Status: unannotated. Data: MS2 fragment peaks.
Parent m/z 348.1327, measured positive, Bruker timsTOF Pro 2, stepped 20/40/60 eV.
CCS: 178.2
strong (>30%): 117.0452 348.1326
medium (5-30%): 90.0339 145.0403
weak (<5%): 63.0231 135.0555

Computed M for [M+H]+: 348.1327 - 1.0073 = 347.1254
For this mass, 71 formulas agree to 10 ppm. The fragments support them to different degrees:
C13H14FN9O2 -0.1 ppm, 100%
C18H16F3N3O +2.5 ppm, 100%
C16H13N9O +3.2 ppm, 100%
C20H17N3O3 -4.5 ppm, 100%
C16H21N5S2 +4.6 ppm, 100%
Fragment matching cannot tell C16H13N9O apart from C18H16F3N3O; the correct formula is C18H16F3N3O (+2.5 ppm, RDBE 11).
Peak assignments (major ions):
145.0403 C8H5N2O+, loss of C10H12F3N
117.0452 C7H5N2+, loss of C11H12F3NO
90.0339 C6H4N+, loss of C12H13F3N2O
Fragment-to-structure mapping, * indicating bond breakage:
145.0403 *C(=O)c1ccc(C#N)c(C)n1
117.0452 *c1ccc(C#N)c(C)n1
90.0339 *c1ccc(*)c(C)n1
ID: Cc1cccc(N(CC(F)(F)F)C(=O)c2ccc(C#N)c(C)n2)c1C  FORMULA: C18H16F3N3O
